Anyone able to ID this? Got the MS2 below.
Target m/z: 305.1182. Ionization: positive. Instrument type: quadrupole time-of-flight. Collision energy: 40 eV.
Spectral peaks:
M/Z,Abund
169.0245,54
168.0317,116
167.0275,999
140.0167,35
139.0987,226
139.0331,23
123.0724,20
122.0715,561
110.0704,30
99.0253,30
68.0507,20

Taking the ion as [M+H]+, the neutral mass is 305.1182 - 1.0073 = 304.1109 Da.
Mass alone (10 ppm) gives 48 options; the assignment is C13H16N6OS, error +1.0 ppm, RDBE 9.
My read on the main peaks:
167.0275 C7H7N2OS+, loss of C6H10N4
139.0987 C6H11N4+, loss of C7H6N2OS
122.0715 C6H8N3+, loss of C7H9N3OS
Structural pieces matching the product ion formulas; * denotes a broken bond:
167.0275 *C(=O)Nc1nc2c(s1)CCC2
139.0987 *NCc1nc(C2CC2)n[nH]1
122.0715 *Cc1nc(C2CC2)n[nH]1
Solution: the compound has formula C13H16N6OS and SMILES O=C(NCc1nc(C2CC2)n[nH]1)Nc1nc2c(s1)CCC2.
